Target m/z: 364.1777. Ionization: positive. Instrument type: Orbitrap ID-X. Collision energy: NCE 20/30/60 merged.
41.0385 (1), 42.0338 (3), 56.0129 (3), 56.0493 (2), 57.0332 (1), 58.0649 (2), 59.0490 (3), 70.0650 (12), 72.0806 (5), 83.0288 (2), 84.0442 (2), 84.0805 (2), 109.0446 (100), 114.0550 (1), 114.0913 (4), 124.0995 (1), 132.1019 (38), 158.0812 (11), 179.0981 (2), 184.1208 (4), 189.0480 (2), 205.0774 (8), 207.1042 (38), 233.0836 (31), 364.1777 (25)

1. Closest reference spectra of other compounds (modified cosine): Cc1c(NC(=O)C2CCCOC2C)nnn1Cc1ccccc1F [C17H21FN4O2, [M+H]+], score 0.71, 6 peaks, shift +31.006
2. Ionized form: [M+H]+
3. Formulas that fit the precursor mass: C17H22FN5O3 (-0.7 ppm), C11H23FN9O2P (+2.2 ppm), C20H21N5O2 (+2.5 ppm), C14H28F3NO4S (+3.6 ppm), C10H27F2N7OS2 (+4.9 ppm); 28 CHNOPSFCl formulas within 5 ppm
4. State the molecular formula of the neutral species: C17H22FN5O3
5. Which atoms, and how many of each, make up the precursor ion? C17H23FN5O3+
6. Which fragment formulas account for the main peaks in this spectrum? 233.0836 C11H10FN4O+, 207.1042 C10H12FN4+, 132.1019 C6H14NO2+, 109.0446 C7H6F+, 70.0650 C4H8N+
7. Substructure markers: 109.0446 = fluorobenzyl
8. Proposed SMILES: n1nn(Cc2cccc(F)c2)c(C)c1NC(=O)N1CC(C)OC(CO)C1
